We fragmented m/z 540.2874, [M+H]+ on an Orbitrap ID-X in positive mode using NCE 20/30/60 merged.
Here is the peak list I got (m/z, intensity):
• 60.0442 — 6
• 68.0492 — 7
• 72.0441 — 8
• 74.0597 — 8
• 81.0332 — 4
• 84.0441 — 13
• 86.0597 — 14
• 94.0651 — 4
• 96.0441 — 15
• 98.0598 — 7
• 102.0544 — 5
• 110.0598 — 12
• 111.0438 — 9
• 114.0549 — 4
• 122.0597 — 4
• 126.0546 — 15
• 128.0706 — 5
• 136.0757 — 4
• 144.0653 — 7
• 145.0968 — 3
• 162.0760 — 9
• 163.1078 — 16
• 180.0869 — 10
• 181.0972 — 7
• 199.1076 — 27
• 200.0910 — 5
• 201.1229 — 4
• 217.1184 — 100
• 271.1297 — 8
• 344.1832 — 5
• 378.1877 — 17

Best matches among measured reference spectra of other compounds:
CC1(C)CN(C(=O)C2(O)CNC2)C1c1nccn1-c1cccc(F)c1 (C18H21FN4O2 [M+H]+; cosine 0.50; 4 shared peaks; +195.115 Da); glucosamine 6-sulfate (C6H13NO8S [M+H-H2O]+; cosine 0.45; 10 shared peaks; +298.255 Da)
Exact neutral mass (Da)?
539.2803
Formula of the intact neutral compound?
C21H41N5O11
Which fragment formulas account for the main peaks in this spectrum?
378.1877 C15H28N3O8+, 217.1184 C9H17N2O4+, 199.1076 C9H15N2O3+, 163.1078 C6H15N2O3+, 126.0546 C6H8NO2+, 96.0441 C5H6NO+, 86.0597 C4H8NO+, 84.0441 C4H6NO+
Tentative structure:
CNC1C(OC2OC(CO)C(N)C(O)C2O)OC2CC(N)C(OC3C(N)CC(N)C(O)C3O)OC2C1O
Can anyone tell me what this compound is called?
apramycin
What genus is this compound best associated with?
Streptomyces
